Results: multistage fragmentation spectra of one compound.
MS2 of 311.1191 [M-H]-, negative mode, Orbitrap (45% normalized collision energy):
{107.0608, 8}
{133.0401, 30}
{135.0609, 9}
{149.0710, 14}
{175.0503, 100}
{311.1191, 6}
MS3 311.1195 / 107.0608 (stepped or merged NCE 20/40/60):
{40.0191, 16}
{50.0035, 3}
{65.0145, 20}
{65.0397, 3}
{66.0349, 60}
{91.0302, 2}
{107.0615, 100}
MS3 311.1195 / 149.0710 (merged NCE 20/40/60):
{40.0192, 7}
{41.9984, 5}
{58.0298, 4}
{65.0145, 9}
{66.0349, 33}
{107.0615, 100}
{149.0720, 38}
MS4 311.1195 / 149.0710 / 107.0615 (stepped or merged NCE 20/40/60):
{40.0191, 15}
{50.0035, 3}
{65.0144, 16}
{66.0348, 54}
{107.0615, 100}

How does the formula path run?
C18H16FN2O2-, minus C12H9FO2 gives C6H7N2-
C18H16FN2O2-, minus C10H7FO gives C8H9N2O-, minus C2H2O gives C6H7N2-
Question: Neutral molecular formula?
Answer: C18H17FN2O2
Question: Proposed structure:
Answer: CC(=O)Nc1cccc(NC(=O)C2(c3ccc(F)cc3)CC2)c1
